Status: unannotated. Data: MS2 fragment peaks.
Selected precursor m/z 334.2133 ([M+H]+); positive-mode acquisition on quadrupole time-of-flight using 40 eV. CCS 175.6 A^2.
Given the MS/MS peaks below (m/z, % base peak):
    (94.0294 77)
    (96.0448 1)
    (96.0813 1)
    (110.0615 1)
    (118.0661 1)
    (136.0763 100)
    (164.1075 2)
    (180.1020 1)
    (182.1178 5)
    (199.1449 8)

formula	C18H27N3O3
smiles	CC(C)n1cccc1C(=O)N1CCC(C2OCCC2C(N)=O)CC1
